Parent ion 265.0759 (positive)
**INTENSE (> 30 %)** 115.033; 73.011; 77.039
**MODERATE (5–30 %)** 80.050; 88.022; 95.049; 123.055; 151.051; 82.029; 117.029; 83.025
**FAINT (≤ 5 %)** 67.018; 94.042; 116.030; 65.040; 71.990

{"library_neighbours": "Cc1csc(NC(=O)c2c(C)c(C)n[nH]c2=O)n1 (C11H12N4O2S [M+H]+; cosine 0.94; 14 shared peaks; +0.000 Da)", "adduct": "[M+H]+", "candidate_formulas": "C11H9F5N2 (+0.1 ppm), C11H18ClO3P (+1.6 ppm), C11H12N4O2S (+2.0 ppm), C12H13N2O3P (+8.5 ppm); 28 CHNOPSFCl formulas within 10 ppm", "formula": "C11H12N4O2S", "fragments": "151.051 C7H7N2O2+; 123.055 C6H7N2O+; 115.033 C4H7N2S+", "smiles": "Cc1cnc(NC(=O)c2c(C)c(C)n[nH]c2=O)s1", "instrument": "Bruker timsTOF Pro 2", "collision_energy": "60 eV", "ccs": "153.5"}
